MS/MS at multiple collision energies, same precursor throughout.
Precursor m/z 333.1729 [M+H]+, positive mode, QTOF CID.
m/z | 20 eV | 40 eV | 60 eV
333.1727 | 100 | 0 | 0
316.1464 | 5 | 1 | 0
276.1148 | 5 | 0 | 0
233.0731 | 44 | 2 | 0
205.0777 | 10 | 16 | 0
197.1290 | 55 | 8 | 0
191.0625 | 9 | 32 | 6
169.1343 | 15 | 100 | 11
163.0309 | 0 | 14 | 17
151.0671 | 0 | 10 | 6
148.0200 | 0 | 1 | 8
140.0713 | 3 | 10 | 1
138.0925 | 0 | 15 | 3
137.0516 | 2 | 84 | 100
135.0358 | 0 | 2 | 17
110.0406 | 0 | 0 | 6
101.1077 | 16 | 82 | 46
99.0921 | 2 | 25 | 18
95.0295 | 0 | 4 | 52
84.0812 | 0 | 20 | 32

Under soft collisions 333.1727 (C17H22FN4O2+) leads; under hard collisions 137.0516 (C7H6FN2+) leads.
fragments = 233.0731 C12H10FN2O2+, 205.0777 C11H10FN2O+, 191.0625 C10H8FN2O+, 169.1343 C9H17N2O+, 163.0309 C8H4FN2O+, 137.0516 C7H6FN2+, 135.0358 C7H4FN2+, 101.1077 C5H13N2+
formula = C17H21FN4O2
smiles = CC1CN(C(=O)CCCc2nc(-c3ccc(F)cc3)no2)CCN1
